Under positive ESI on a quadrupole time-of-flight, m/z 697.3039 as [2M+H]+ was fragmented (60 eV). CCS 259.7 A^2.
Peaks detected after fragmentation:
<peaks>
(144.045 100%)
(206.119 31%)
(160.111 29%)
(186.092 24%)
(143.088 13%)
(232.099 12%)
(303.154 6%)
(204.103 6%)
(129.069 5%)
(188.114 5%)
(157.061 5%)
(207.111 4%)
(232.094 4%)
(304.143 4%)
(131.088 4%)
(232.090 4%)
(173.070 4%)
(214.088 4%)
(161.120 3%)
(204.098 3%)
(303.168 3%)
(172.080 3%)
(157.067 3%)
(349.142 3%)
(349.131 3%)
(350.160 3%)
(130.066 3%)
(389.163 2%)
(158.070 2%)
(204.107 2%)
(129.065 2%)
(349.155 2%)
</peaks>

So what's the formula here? C21H20N2O3
Functional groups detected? carboxylic acid; amide; benzene ring; indole; piperidine
Structure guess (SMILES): O=C(c1cc2ccccc2[nH]1)N1CCC(C(=O)O)(c2ccccc2)CC1
Proposed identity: 1-(1H-indole-2-carbonyl)-4-phenylpiperidine-4-carboxylic acid
